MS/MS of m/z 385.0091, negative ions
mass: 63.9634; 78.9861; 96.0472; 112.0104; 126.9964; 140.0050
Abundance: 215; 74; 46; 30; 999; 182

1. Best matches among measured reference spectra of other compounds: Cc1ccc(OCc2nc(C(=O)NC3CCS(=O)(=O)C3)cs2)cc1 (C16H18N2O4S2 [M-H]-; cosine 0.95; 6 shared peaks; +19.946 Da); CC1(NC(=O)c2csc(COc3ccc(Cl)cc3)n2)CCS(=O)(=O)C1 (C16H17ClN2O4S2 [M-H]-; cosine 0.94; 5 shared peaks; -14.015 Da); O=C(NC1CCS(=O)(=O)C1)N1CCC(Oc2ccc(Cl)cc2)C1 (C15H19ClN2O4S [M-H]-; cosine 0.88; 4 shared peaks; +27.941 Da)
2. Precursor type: [M-H]-
3. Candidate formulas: C15H15ClN2O4S2 (+0.5 ppm), C10H16Cl2N6O2S2 (+2.7 ppm), C12H10F4N2O6S (-8.3 ppm); 233 CHNOPSFCl formulas within 10 ppm
4. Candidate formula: C15H15ClN2O4S2
5. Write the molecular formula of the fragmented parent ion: C15H14ClN2O4S2-
6. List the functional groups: amide, sulfone, benzene ring, thiazole, aryl chloride
7. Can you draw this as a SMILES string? O=C(NC1CCS(=O)(=O)C1)c1csc(COc2ccc(Cl)cc2)n1
8. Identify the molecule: 2-[(4-chlorophenoxy)methyl]-N-(1,1-dioxo-1lambda6-thiolan-3-yl)-1,3-thiazole-4-carboxamide
9. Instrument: Bruker timsTOF Pro 2
10. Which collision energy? 60 eV
11. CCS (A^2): 194.9
